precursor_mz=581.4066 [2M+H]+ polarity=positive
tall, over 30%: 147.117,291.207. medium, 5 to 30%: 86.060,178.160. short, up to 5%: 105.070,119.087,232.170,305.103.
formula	C17H26N2O2
fragments	291.207 C17H27N2O2+; 178.160 C12H20N+; 147.117 C11H15+; 86.060 C4H8NO+
rdbe	6
smiles	CN(Cc1ccc(C(C)(C)C)cc1)C(=O)C1COCCN1
name	N-[(4-tert-butylphenyl)methyl]-N-methylmorpholine-3-carboxamide
instrument	Bruker timsTOF Pro 2
collision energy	stepped 20/40/60 eV
ccs	243.8
